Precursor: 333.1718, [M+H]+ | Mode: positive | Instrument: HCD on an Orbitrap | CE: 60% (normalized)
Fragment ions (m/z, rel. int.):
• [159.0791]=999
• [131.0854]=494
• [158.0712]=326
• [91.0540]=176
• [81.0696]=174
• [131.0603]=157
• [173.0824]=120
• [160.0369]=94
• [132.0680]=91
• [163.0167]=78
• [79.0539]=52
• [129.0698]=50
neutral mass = 332.1637
formula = C20H20N4O
fragments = 159.0791 C9H9N3+, 158.0712 C9H8N3+, 131.0854 C10H11+
rdbe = 13
groups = amide, benzene ring, pyridine, imidazole
smiles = n1ccn(-c2ccc(CNC(=O)C3(c4ccccc4C)CC3)cn2)c1
